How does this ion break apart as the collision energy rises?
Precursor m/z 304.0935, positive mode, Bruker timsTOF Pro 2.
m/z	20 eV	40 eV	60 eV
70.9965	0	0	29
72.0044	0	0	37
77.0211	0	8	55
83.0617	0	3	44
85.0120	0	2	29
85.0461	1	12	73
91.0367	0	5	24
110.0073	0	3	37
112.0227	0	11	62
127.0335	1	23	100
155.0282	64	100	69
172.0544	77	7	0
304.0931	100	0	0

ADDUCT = [M+H]+
FRAGMENTS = 172.0544 C6H10N3OS+; 91.0367 C4H5F2+; 85.0461 C5H6F+; 77.0211 C3H3F2+
FORMULA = C12H15F2N3O2S
NAME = 2-{[2-(3,3-difluorocyclobutyl)acetamido]methyl}-4-methyl-1,3-thiazole-5-carboxamide
SMILES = Cc1nc(CNC(=O)CC2CC(F)(F)C2)sc1C(N)=O
